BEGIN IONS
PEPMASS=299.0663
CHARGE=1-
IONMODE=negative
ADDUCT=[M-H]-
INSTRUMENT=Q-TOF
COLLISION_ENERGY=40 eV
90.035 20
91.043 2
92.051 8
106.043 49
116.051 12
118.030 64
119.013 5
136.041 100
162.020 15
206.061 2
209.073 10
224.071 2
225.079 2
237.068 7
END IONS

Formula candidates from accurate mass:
C15H12N2O5 (-3.5 ppm), C10H16Cl2F2N4 (+5.2 ppm), C9H18FN2O4PS (+8.9 ppm); 57 CHNOPSFCl formulas within 10 ppm
Assigned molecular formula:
C15H12N2O5
To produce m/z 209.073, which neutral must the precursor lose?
C2H2O4
Functional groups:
carboxylic acid, amide, nitro, benzene ring
Suggested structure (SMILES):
Cc1cc(C(=O)Nc2cccc(C(=O)O)c2)ccc1[N+](=O)[O-]
